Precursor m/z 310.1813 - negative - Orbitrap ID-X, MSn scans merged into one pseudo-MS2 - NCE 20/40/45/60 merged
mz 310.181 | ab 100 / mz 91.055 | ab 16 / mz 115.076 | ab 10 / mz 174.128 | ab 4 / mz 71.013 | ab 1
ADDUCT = [M-H]-
NEUTRAL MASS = 311.1885
FORMULA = C20H25NO2
SMILES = CC(C)CC(C(=O)O)N(Cc1ccccc1)Cc1ccccc1
NAME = N,N-dibenzylleucine
